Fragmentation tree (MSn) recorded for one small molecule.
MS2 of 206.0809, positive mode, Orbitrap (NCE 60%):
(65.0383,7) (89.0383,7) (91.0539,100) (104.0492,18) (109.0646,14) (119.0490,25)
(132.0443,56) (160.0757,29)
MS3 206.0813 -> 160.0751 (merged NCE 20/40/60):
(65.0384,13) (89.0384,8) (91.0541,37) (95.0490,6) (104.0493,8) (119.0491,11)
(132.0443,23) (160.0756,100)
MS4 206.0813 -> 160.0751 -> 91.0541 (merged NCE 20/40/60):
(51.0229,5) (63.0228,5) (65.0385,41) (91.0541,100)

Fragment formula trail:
C11H12NO3+ -(CH2O2)-> C10H10NO+ -(C3H3NO)-> C7H7+
ADDUCT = [M+H]+
FORMULA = C11H11NO3
SMILES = CC(C(=O)O)N1Cc2ccccc2C1=O
